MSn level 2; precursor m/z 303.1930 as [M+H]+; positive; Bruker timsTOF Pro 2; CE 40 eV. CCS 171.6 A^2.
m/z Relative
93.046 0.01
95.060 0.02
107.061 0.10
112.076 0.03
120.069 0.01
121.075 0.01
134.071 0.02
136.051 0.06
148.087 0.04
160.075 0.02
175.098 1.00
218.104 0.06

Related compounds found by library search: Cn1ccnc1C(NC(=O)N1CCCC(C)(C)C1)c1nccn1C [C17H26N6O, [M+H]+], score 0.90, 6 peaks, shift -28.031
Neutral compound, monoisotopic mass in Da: 302.1855
Molecular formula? C15H22N6O
Label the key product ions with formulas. 218.104 C10H12N5O+; 175.098 C9H11N4+; 136.051 C6H6N3O+; 107.061 C6H7N2+
Annotated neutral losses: C5H11N (piperidine) to 218.104
Annotated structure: c1cn(C)c(C(NC(=O)N2CCCCC2)c2nccn2C)n1
